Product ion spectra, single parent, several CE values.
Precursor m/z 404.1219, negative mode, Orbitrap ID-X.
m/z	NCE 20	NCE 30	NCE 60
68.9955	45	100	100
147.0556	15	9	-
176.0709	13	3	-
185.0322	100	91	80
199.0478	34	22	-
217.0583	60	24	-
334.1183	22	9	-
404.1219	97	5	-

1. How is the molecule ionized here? [M-H]-
2. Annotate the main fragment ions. 334.1183 C17H15F3N3O-; 176.0709 C10H10NO2-; 68.9955 CF3-
3. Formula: C20H18F3N3O3
4. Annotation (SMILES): O=C(Cn1c(C(F)(F)F)nc2ccccc21)NCc1ccc2c(c1)OCCCO2
5. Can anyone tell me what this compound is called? N-[(3,4-DIHYDRO-2H-1,5-BENZODIOXEPIN-7-YL)METHYL]-2-[2-(TRIFLUOROMETHYL)-1H-1,3-BENZODIAZOL-1-YL]ACETAMIDE
